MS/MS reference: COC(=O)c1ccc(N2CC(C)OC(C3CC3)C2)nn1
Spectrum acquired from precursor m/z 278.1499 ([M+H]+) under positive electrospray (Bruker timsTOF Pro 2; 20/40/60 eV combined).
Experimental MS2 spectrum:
```text
* 77.040   42
* 79.055   23
* 91.055   30
* 95.015   21
* 194.093   44
* 218.119   140
* 246.125   1000
* 264.135   58
* 278.151   379
```
